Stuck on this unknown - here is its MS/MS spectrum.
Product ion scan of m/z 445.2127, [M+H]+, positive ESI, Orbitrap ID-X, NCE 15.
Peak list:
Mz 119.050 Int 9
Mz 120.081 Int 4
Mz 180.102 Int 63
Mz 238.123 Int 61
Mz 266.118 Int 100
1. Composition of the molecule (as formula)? C27H28N2O4
2. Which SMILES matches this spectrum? COC(=O)C(Cc1ccccc1)NC(=O)C(Cc1ccccc1)NC(=O)c1ccc(C)cc1
